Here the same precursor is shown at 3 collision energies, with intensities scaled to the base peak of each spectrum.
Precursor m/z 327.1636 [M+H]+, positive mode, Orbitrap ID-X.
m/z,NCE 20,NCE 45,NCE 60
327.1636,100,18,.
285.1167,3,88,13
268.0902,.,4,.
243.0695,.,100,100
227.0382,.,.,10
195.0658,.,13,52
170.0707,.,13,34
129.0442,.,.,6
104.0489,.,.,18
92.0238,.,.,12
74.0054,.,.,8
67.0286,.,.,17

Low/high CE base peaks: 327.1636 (C18H23N4S+) / 243.0695 (C12H11N4S+).
MS2 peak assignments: 285.1167 C15H17N4S+, 243.0695 C12H11N4S+
From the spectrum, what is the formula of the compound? C18H22N4S
Molecular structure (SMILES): N(CCC)(CCC)c1nc(SC)nc(-c2ccccc2)c1C#N
